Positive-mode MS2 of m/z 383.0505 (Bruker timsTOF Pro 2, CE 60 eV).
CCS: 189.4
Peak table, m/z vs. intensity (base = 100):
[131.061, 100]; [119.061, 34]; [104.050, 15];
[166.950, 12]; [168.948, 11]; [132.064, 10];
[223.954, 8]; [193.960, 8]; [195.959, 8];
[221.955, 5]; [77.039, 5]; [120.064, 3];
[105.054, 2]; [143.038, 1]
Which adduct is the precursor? [M+H]+. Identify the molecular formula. C18H15BrN4O. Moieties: amide, benzene ring, indole, imidazole, aryl bromide. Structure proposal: c1cc2[nH]c(C(=O)N(C)Cc3nc4ccccc4[nH]3)cc2cc1Br.
